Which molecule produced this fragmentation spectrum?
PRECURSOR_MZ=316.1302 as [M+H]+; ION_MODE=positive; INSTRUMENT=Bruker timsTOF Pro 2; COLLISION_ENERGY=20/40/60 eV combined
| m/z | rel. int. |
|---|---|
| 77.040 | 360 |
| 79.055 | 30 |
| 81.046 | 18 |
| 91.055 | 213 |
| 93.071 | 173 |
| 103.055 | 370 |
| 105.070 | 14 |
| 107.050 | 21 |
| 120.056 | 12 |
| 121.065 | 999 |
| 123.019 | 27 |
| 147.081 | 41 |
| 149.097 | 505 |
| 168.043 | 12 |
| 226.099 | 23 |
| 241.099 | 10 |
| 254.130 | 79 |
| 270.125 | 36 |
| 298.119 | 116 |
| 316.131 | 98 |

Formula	C16H17N3O4
Smiles	OC(=O)c1cnc(C(=O)NCCc2cccc(OCC)c2)cn1
